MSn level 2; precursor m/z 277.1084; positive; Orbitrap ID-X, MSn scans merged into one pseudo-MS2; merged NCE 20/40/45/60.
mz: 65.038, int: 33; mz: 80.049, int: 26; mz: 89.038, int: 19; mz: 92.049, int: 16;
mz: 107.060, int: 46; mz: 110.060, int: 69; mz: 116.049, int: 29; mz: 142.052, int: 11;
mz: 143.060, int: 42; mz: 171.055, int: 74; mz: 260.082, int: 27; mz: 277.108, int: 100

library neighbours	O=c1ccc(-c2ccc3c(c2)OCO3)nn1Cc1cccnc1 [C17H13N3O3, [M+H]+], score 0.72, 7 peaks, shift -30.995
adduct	[M+H]+
candidate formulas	C16H12N4O (0.0 ppm), C8H13F5N4O (+0.6 ppm), C12H17FO6 (+0.7 ppm); 15 CHNOPSFCl formulas within 5 ppm
formula	C16H12N4O
precursor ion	C16H13N4O+
fragments	260.082 C16H10N3O+; 92.049 C6H6N+; 80.049 C5H6N+
smiles	O=c1c2[nH]c3ccccc3c2cnn1Cc1ccccn1
